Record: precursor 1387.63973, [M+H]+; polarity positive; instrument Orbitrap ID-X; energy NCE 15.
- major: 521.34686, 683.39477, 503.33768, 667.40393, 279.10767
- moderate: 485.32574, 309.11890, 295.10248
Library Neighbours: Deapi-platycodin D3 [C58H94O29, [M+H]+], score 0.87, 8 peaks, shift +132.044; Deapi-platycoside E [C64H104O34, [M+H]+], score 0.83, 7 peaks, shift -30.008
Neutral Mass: 1386.6303
Formula: C63H102O33
Class: Lipids and lipid-like molecules > Prenol lipids
Np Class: Terpenoids > Triterpenoids > Oleanane triterpenoids
Smiles: CC1OC(OC2C(OC(=O)C34CCC(C)(C)CC3C3=CCC5C6(C)CC(O)C(OC7OC(COC8OC(CO)C(O)C(O)C8O)C(O)C(O)C7O)C(CO)(CO)C6CCC5(C)C3(C)CC4O)OCC(O)C2O)C(O)C(O)C1OC1OCC(O)C(OC2OCC(O)(CO)C2O)C1O
Name: platycodin D3
Main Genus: Platycodon
